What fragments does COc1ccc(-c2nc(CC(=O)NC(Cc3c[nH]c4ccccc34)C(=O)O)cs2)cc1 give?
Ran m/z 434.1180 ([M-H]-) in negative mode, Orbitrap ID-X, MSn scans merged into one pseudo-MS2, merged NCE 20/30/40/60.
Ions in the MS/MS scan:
mz <- c(72.009, 74.024, 103.055, 116.050, 130.066, 142.066, 147.045, 148.048, 159.092, 164.071, 165.074, 186.055, 203.081, 434.116)
intensity <- c(8, 42, 3, 76, 3, 23, 21, 13, 27, 16, 10, 5, 100, 7)
